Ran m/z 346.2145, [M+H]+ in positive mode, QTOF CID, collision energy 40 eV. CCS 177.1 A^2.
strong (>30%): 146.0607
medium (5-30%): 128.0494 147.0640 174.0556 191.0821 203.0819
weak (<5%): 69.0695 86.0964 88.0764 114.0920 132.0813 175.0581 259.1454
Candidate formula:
C19H27N3O3
Structure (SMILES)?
C(C)(C)C(CNC(=O)C1CC(=O)Nc2ccccc21)N1CCOCC1
